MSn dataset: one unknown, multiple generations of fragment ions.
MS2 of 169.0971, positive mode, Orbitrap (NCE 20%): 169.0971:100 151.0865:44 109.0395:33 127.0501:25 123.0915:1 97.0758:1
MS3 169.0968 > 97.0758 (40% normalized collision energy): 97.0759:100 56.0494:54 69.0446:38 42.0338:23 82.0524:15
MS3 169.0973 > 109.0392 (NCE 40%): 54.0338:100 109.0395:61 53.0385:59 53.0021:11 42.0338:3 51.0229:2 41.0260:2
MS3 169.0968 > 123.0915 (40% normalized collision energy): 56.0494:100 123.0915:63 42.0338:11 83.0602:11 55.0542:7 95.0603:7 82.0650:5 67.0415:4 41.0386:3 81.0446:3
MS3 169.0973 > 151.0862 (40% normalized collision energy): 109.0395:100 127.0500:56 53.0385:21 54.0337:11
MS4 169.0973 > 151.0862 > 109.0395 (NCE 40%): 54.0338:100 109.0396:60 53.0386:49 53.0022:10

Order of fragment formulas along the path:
C8H13N2O2+ -(C3H4O2)-> C5H9N2+
C8H13N2O2+ -(C3H8O)-> C5H5N2O+
C8H13N2O2+ -(CH2O2)-> C7H11N2+
C8H13N2O2+ -(H2O)-> C8H11N2O+ -(C3H6)-> C5H5N2O+
Ion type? [M+H]+
Neutral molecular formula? C8H12N2O2
SMILES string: Cc1cc(C(=O)O)nn1C(C)C
